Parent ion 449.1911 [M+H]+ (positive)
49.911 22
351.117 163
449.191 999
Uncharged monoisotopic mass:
448.1835
Neutral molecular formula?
C21H23F3N6O2
Annotate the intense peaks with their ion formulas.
351.117 C15H14F3N6O+
Predicted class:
Purines and purine derivatives
Functional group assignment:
alcohol, aniline nitrogen, benzene ring, imidazole, pyrimidine, aryl fluoride
Structural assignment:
OC1CCC(Nc2ncc3nc(Nc4c(F)cc(F)cc4F)n(C4CCOC4)c3n2)CC1
Proposed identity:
Tanzisertib
Which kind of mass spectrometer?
Orbitrap ID-X
CE:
NCE 20%
